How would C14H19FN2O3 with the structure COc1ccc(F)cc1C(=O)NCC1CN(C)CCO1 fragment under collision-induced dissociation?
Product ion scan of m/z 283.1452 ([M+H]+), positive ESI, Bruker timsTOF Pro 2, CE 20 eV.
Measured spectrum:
ms2 <- data.frame(mz = c(114.092, 153.035, 166.067, 283.146),
  intensity = c(26, 86, 5, 100))
